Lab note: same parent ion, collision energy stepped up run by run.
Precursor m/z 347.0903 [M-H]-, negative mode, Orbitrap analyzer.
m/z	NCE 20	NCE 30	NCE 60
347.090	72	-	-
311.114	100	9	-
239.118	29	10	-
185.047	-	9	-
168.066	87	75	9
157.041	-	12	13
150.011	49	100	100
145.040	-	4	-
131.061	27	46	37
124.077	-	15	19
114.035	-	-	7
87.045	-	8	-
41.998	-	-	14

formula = C16H17ClN4O3
smiles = O=C(NC1CCC(C(=O)O)CC1)c1cnnn1-c1ccccc1Cl
